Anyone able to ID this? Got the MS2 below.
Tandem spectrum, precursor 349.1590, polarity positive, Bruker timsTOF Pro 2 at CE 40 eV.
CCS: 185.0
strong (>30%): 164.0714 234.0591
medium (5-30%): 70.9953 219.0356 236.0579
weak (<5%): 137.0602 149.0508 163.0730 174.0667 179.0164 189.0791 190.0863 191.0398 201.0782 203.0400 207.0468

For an [M+H]+ ion, the uncharged species has mass 349.1590 - 1.0073 = 348.1517 Da.
The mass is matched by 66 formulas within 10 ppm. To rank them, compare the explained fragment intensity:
C18H24N2O3S +2.8 ppm, 96%
C13H25ClN6OS +5.2 ppm, 95%
C11H24N8OS2 +0.8 ppm, 93%
C15H25FN2O4S -0.5 ppm, 89%
C13H19F3N6O2 -1.2 ppm, 89%
Given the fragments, C18H24N2O3S is the most plausible formula (+2.8 ppm; RDBE 8).
Observed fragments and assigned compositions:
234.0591 C12H12NO2S+, loss of C6H13NO
219.0356 C11H9NO2S+, loss of C7H16NO
Fragments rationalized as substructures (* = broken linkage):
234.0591 *Cc1csc(-c2ccc(OC)cc2OC)n1
219.0356 *c1csc(-c2ccc(OC)cc2OC)n1
Identified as 4-{[2-(2,4-dimethoxyphenyl)-1,3-thiazol-4-yl]methyl}-2,5-dimethylmorpholine (C18H24N2O3S); SMILES: COc1ccc(-c2nc(CN3CC(C)OCC3C)cs2)c(OC)c1
